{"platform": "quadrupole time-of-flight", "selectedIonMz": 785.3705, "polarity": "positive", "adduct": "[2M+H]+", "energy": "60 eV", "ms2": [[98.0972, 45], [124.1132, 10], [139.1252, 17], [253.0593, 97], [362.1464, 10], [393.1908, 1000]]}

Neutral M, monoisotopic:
392.1824
Determine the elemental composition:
C20H23F3N4O
Write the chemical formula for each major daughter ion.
98.0972 C6H12N+
Substructures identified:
amide; tertiary amine; benzene ring; pyrrolidine; pyrazole; trifluoromethyl
Structure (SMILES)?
CN1C2CCC1CN(C(=O)c1ccc(Cn3ccc(C(F)(F)F)n3)cc1)CC2
Substance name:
9-methyl-3-(4-{[3-(trifluoromethyl)-1H-pyrazol-1-yl]methyl}benzoyl)-3,9-diazabicyclo[4.2.1]nonane
